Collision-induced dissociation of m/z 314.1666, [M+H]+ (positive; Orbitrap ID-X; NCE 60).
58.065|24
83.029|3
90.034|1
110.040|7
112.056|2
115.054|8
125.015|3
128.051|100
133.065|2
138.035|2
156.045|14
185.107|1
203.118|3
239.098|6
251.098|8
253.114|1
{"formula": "C18H20FN3O", "fragments": "251.098 C16H12FN2+; 239.098 C15H12FN2+; 115.054 C9H7+; 110.040 C6H5FN+; 58.065 C3H8N+", "smiles": "CCN1CCc2c(cccc2NC(=O)c2ccc(F)c(C)n2)C1"}
